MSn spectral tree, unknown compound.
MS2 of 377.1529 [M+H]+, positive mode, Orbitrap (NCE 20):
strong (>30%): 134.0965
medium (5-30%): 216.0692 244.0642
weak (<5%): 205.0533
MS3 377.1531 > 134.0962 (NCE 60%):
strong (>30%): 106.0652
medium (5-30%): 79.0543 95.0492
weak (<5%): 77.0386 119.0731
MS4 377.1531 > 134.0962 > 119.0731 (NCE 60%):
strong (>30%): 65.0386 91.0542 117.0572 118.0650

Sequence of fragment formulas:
C19H25N2O4S+ -(C10H13NO4S)-> C9H12N+ -(CH3)-> C8H9N+
Question: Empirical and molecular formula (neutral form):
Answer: C19H24N2O4S
Question: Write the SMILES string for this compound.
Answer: O=C(NCC(=O)N1CCCc2ccccc21)C1CC12CCS(=O)(=O)CC2
